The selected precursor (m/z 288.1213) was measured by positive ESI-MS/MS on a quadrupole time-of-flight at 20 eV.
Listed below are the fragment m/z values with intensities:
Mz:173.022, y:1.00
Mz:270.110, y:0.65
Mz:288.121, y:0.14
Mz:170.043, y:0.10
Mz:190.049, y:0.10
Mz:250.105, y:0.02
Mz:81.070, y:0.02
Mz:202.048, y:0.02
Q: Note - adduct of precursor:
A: [M+H]+
Q: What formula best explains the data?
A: C14H16F3NO2
Q: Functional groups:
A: amide, alcohol, benzene ring, trifluoromethyl
Q: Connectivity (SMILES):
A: O=C(NC1CCCCC1O)c1ccccc1C(F)(F)F
Q: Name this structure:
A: N-(2-hydroxycyclohexyl)-2-(trifluoromethyl)benzamide
